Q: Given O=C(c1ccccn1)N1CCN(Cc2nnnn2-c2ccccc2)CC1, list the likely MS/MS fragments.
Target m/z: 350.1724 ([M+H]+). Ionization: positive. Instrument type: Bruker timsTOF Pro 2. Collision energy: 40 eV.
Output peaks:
peak_mz = { 78.034,97.076,98.084,105.045,106.029,135.056,145.077,149.072,161.071,175.087,186.104,204.114 };
y = { 22,15,100,7,17,5,3,69,4,11,7,39 };
CCS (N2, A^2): 179.7
